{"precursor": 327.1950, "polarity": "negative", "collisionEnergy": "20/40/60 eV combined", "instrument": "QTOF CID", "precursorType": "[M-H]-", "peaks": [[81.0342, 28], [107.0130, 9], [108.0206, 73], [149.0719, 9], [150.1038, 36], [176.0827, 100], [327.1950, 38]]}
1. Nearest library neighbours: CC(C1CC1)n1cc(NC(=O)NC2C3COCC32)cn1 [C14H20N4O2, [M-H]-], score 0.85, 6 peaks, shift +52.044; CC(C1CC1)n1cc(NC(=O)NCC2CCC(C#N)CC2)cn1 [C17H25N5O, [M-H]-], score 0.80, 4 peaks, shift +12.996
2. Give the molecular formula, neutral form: C17H24N6O
3. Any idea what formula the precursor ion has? C17H23N6O-
4. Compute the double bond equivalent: 9
5. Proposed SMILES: CC(C1CC1)n1cc(NC(=O)Nc2cnn(C3CCCC3)c2)cn1
